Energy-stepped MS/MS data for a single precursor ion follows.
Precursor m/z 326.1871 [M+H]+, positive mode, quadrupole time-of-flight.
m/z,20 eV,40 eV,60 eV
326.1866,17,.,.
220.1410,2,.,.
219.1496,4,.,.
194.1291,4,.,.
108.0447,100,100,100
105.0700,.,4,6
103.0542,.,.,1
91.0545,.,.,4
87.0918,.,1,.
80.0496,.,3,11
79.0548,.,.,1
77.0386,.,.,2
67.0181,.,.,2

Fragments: 108.0447 C6H6NO+, 80.0496 C5H6N+
Formula: C19H23N3O2
Smiles: Cc1[nH]ccc1C(=O)NC1CCN(C(=O)CCc2ccccc2)C1
Name: 2-methyl-N-[1-(3-phenylpropanoyl)pyrrolidin-3-yl]-1H-pyrrole-3-carboxamide
